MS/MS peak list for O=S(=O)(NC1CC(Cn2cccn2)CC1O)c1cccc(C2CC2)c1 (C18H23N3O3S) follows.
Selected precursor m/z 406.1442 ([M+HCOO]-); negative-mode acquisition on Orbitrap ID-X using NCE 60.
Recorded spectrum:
196.0433 (100) C9H10NO2S-
132.0815 (34) C9H10N-
181.0325 (20) C9H9O2S-
67.0297 (18) C3H3N2-
63.9620 (8) O2S-
79.9808 (5) H2NO2S-
133.0655 (4)
